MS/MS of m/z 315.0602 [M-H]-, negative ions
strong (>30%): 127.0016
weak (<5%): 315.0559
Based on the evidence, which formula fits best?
C16H13FN2O2S
Groups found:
thioether; benzene ring; pyrimidine; aryl fluoride
Structural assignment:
O=c1[nH]c2ccccc2c(=O)n1CCSc1ccc(F)cc1
Name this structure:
3-{2-[(4-fluorophenyl)sulfanyl]ethyl}-2,4(1H,3H)-quinazolinedione
MS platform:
Orbitrap ID-X
Which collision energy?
NCE 20%
